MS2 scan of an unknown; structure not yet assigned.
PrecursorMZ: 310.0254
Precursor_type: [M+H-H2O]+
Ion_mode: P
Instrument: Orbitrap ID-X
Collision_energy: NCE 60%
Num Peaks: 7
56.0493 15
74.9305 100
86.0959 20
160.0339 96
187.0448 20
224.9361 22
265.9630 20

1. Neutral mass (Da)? 327.0292
2. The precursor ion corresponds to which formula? C14H17BrNS+
3. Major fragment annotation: 265.9630 C11H9BrNS+, 224.9361 C9H6BrS+, 160.0339 C10H8S+, 86.0959 C5H12N+, 56.0493 C3H6N+
4. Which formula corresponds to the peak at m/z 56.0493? C3H6N+
5. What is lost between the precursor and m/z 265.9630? C3H8
6. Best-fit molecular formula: C14H18BrNOS
7. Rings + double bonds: 6
8. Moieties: alcohol; tertiary amine; benzene ring; thiophene; aryl bromide
9. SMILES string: CCN(CC)CC(O)c1cc2cc(Br)ccc2s1
